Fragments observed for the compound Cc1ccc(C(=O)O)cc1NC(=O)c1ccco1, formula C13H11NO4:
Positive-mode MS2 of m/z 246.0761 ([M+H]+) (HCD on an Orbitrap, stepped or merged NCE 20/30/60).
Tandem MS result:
79.0539 (7), 81.0332 (5), 95.0125 (59), 95.0488 (6), 172.0757 (9), 200.0705 (16), 228.0654 (100), 246.0759 (8)
